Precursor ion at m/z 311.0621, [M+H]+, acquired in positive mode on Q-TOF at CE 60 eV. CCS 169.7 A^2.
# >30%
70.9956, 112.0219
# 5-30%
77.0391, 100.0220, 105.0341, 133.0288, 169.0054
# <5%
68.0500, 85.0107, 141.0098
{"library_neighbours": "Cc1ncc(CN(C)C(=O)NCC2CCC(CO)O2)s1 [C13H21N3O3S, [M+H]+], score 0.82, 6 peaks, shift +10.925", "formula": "C14H15ClN2O2S", "fragments": "133.0288 C8H5O2+, 112.0219 C5H6NS+, 105.0341 C7H5O+", "smiles": "Cc1ncc(CN(C)Cc2cccc(C(=O)O)c2Cl)s1"}
